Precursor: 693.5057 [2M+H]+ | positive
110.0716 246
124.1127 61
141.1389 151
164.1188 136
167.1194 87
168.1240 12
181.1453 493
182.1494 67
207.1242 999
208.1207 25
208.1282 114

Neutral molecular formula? C18H30N6O. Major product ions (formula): 207.1242 C10H15N4O+, 181.1453 C9H17N4+, 164.1188 C9H14N3+, 141.1389 C8H17N2+, 110.0716 C5H8N3+. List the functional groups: tertiary amine, urea, piperidine. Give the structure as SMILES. CC(C)C(NC(=O)NC1CCN(C2CC2)CC1)c1nnc2n1CCC2. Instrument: Bruker timsTOF Pro 2. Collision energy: 60 eV. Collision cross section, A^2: 271.5.
